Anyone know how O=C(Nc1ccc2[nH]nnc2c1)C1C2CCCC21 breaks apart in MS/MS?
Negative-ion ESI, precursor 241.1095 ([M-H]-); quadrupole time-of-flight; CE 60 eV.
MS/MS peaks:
65.016 (0.134)
66.009 (0.024)
88.019 (0.036)
104.039 (0.320)
105.034 (0.032)
115.029 (0.053)
131.024 (0.054)
132.044 (1.000)
133.052 (0.277)
148.077 (0.069)
159.031 (0.077)
Ion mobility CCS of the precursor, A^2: 160.1
